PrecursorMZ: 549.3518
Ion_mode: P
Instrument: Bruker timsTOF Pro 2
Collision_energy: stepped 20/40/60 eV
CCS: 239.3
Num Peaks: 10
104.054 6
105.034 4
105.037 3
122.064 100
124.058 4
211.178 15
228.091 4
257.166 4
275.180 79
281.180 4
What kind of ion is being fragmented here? [2M+H]+
Determine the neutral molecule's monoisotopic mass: 274.1715
Proposed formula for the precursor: C26H53N4O4S2+
Product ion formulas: 211.178 C12H23N2O+, 122.064 C4H12NOS+, 105.037 C4H9OS+, 104.054 C4H10NS+
Any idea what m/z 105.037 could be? C4H9OS+
What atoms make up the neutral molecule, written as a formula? C13H26N2O2S
Unsaturation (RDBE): 2
functional_groups: urea
Resolved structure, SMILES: C(=O)(NCCC1CCCCC1)NC(C)CS(C)=O
